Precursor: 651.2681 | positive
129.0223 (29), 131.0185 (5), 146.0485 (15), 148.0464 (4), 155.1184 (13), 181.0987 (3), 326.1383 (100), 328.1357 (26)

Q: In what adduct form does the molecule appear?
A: [2M+H]+
Q: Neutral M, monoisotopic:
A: 325.1306
Q: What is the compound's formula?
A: C14H20ClN5O2
Q: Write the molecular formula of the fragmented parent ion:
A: C28H41Cl2N10O4+
Q: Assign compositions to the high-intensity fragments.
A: 155.1184 C8H15N2O+; 146.0485 C5H9ClN3+; 129.0223 C5H6ClN2+
Q: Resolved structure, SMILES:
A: Cn1cc(Cl)c(CNC(=O)NCC2CC(=O)N(C3CC3)C2)n1
Q: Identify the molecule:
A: 3-[(4-chloro-1-methyl-1H-pyrazol-3-yl)methyl]-1-[(1-cyclopropyl-5-oxopyrrolidin-3-yl)methyl]urea
Q: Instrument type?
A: Bruker timsTOF Pro 2
Q: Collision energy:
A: stepped 20/40/60 eV
Q: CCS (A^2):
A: 242.0
